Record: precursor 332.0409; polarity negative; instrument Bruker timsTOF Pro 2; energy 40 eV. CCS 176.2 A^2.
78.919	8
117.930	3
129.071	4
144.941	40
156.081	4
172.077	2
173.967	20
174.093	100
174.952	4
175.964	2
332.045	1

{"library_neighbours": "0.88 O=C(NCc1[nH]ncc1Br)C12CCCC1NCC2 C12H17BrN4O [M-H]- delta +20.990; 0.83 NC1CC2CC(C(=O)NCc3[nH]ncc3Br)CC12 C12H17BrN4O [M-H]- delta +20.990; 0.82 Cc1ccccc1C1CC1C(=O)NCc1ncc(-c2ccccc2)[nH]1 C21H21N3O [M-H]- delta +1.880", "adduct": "[M-H]-", "formula": "C15H16BrN3O", "fragments": "174.093 C11H12NO-, 173.967 C4H5BrN3-, 156.081 C11H10N-, 144.941 C3H2BrN2-, 78.919 Br-", "groups": "amide, benzene ring, pyrazole, aryl bromide", "name": "N-[(4-bromo-1H-pyrazol-5-yl)methyl]-1,2,3,4-tetrahydronaphthalene-2-carboxamide", "smiles": "O=C(NCc1[nH]ncc1Br)C1CCc2ccccc2C1"}
